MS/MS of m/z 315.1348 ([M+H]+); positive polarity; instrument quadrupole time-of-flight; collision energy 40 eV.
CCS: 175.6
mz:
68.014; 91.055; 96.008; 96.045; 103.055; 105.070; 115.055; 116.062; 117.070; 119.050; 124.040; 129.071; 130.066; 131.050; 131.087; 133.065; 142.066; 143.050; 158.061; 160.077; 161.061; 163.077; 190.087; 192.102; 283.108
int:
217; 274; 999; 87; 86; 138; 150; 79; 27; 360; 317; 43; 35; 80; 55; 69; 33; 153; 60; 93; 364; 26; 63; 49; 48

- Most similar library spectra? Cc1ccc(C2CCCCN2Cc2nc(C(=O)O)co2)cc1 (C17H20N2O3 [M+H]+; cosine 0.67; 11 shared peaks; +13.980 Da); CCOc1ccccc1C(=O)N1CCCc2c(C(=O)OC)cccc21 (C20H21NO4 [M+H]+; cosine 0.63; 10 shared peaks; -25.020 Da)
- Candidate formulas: C18H14N6 (-1.5 ppm), C17H18N2O4 (+2.8 ppm), C12H27ClN2OS2 (+7.0 ppm), C18H19FN2S (+7.1 ppm); 48 CHNOPSFCl formulas within 10 ppm
- Which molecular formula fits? C17H18N2O4
- Hydrogen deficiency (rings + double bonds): 10
- Can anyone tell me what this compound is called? methyl 2-(3-ethyl-1,2-oxazole-4-carbonyl)-1,2,3,4-tetrahydroisoquinoline-5-carboxylate
- Structure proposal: O(C)C(=O)c1cccc2c1CCN(C(=O)c1conc1CC)C2
